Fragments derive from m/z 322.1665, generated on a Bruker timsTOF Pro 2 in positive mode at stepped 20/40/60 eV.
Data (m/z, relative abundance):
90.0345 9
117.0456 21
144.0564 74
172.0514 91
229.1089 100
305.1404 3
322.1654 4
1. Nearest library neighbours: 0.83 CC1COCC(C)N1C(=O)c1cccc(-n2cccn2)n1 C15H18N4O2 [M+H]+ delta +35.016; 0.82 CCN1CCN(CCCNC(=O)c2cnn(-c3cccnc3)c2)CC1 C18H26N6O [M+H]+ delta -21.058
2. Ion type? [M+H]+
3. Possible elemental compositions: C18H19N5O (+0.8 ppm), C10H23N7O3S (+2.8 ppm), C13H19F4N5 (+4.9 ppm), C10H23F4N5S (-5.6 ppm); 27 CHNOPSFCl formulas within 10 ppm
4. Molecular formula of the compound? C18H19N5O
5. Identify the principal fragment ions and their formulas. 305.1404 C18H17N4O+; 229.1089 C12H13N4O+; 172.0514 C9H6N3O+; 144.0564 C8H6N3+; 90.0345 C6H4N+
6. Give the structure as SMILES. CC(CNC(=O)c1cccc(-c2ncn[nH]2)c1)Nc1ccccc1
